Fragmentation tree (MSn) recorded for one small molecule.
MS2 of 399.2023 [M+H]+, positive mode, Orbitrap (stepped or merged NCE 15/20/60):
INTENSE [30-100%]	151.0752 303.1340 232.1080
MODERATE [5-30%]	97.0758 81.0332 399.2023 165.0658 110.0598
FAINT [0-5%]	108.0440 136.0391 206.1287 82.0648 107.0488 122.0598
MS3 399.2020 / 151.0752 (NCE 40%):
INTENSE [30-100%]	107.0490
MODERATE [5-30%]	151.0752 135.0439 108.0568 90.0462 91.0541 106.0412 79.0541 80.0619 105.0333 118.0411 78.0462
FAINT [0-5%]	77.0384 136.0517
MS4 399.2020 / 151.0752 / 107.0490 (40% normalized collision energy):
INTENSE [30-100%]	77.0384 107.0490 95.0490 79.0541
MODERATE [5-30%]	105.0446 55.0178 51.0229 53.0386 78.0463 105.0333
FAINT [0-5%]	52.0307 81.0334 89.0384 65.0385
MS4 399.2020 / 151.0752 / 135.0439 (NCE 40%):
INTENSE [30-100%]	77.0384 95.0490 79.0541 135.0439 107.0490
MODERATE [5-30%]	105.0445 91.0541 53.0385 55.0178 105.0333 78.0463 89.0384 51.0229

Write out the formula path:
C21H27N4O4+, minus C12H16N4O2 gives C9H11O2+, minus C2H4O gives C7H7O+
C21H27N4O4+, minus C12H16N4O2 gives C9H11O2+, minus CH4 gives C8H7O2+
1. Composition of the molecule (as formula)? C21H26N4O4
2. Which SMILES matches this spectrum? COc1ccc(CNC(=O)NCC(c2ccco2)n2nc(C)cc2C)cc1OC
